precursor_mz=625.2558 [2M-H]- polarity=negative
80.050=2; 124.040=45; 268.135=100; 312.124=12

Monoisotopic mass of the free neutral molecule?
313.1314
Which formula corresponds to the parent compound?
C18H19NO4
Enter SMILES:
Cc1cc(C(=O)O)oc1C(=O)NCC(c1ccccc1)C1CC1
Instrument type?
Bruker timsTOF Pro 2
Which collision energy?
40 eV
CCS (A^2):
254.8
